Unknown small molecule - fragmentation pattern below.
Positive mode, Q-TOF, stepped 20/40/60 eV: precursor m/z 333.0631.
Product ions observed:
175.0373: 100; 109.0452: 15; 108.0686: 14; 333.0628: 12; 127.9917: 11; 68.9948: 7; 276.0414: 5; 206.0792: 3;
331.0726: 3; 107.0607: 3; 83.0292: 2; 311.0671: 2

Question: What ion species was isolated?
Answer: [M+H]+
Question: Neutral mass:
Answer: 332.0555
Question: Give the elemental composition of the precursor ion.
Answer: C12H12F3N4O2S+
Question: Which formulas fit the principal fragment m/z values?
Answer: 175.0373 C8H6F3O+; 127.9917 C3H2N3OS+; 68.9948 CF3+
Question: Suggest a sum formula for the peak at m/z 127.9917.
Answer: C3H2N3OS+
Question: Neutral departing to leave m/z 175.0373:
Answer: C4H6N4OS
Question: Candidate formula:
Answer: C12H11F3N4O2S
Question: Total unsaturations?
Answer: 8
Question: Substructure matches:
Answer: urea; benzene ring; trifluoromethyl
Question: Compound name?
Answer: 1-methyl-3-(1,3,4-thiadiazol-2-yl)-1-{[4-(trifluoromethoxy)phenyl]methyl}urea
Question: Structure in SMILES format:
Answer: CN(Cc1ccc(OC(F)(F)F)cc1)C(=O)Nc1nncs1
